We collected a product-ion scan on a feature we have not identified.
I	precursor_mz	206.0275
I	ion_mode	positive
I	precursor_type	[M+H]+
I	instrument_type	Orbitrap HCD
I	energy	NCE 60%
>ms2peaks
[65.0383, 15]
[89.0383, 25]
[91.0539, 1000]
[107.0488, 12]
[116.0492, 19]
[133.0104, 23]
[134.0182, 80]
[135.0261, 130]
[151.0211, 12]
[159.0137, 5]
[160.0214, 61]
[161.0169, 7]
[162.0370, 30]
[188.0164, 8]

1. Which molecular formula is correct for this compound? C10H7NO2S
2. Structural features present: carboxylic acid; benzene ring; thiazole
3. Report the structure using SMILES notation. O=C(O)c1ccc(-c2cscn2)cc1
